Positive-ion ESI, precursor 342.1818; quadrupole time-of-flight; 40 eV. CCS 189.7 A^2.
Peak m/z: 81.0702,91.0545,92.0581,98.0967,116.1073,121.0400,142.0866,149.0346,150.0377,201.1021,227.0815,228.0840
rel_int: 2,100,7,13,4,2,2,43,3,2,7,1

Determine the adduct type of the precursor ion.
[M+H]+
Give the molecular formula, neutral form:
C19H23N3O3
What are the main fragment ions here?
227.0815 C13H11N2O2+; 149.0346 C7H5N2O2+; 116.1073 C6H14NO+; 98.0967 C6H12N+; 91.0545 C7H7+
What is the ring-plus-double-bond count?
10
Which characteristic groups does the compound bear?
alcohol; urea; benzene ring; pyridine; pyrrolidine
Structure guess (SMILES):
CC(O)C1CCN(C(=O)Nc2ccnc(OCc3ccccc3)c2)C1
